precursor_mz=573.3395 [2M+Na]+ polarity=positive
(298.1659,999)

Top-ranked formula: C14H21N5O
Output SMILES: COC1(C)CC(Nc2ccc3nnc(C)n3n2)C1(C)C
Instrument: Bruker timsTOF Pro 2
Collision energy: 40 eV
CCS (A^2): 272.6
